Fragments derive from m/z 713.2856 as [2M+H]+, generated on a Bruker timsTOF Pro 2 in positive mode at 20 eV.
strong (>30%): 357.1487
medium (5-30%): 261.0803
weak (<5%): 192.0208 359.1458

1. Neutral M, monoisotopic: 356.1404
2. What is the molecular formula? C19H21ClN4O
3. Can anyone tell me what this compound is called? 3-chloro-2-[2-(3,5-dimethyl-1H-pyrazol-4-yl)pyrrolidine-1-carbonyl]-1-methyl-1H-indole
4. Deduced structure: Cc1n[nH]c(C)c1C1CCCN1C(=O)c1c(Cl)c2ccccc2n1C
